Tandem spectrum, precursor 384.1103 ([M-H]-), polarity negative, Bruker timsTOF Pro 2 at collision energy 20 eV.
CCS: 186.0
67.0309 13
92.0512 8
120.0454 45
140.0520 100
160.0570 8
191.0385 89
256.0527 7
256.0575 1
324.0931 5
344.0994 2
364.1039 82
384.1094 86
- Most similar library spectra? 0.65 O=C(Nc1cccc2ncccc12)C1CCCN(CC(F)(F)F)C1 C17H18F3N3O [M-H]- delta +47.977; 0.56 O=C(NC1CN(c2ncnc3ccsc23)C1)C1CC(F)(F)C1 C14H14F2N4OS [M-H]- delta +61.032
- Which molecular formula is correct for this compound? C18H19ClF3N3O
- Major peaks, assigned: 364.1039 C18H17ClF2N3O-, 191.0385 C10H8ClN2-, 140.0520 C7H7FNO-
- In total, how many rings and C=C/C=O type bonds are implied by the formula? 9
- Putative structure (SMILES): O=C(NCC(c1ccc(Cl)cc1)n1ccnc1)C1CCCC1C(F)(F)F
